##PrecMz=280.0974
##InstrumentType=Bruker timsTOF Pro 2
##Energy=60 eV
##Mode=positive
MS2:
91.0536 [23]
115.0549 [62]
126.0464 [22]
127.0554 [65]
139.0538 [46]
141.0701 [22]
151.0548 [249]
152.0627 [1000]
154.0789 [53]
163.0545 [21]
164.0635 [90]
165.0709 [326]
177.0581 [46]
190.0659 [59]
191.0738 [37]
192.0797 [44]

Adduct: [M+H]+
Neutral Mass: 279.0895
Precursor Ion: C17H14NO3+
Fragments: 190.0659 C14H8N+; 152.0627 C12H8+; 151.0548 C12H7+
Formula: C17H13NO3
Rdbe: 12
Groups: carboxylic acid, benzene ring
Smiles: O=C(O)c1c(-c2ccc(-c3ccccc3)cc2)noc1C
